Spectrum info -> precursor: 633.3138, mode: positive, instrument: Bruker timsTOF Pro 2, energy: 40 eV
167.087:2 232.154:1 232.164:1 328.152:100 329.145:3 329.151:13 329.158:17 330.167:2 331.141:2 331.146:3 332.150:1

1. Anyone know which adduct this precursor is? [2M+Na]+
2. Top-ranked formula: C17H23NO4
3. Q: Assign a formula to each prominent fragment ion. 328.152 C17H23NNaO4+
4. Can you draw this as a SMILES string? CN(Cc1ccc(C(=O)O)cc1)C(=O)CCC1CCCCO1
